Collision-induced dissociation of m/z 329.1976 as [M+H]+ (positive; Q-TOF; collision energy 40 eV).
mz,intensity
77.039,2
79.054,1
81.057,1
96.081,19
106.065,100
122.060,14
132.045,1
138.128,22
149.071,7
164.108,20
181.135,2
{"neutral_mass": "328.1899", "precursor_ion": "C18H25N4O2+", "fragments": "164.108 C10H14NO+, 149.071 C8H9N2O+, 138.128 C9H16N+, 122.060 C7H8NO+, 106.065 C7H8N+, 96.081 C6H10N+", "diagnostic_ions": "77.039 = phenyl", "formula": "C18H24N4O2", "rdbe": "9", "groups": "amide; urea; benzene ring", "smiles": "Cc1cc(C(=O)NCc2ccc(NC(N)=O)cc2)c(C)n1C(C)C"}
